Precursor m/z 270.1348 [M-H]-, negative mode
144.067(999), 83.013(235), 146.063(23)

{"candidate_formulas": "C13H21NO5 (+0.4 ppm), C11H23F2NO2S (+1.2 ppm), C11H18FN5O2 (-8.8 ppm); 13 CHNOPSFCl formulas within 10 ppm", "formula": "C13H21NO5", "smiles": "O=C(O)CC1COCCN1C(=O)CC1CCCCO1", "name": "2-{4-[2-(oxan-2-yl)acetyl]morpholin-3-yl}acetic acid", "instrument": "Bruker timsTOF Pro 2", "collision_energy": "40 eV", "ccs": "186.3"}
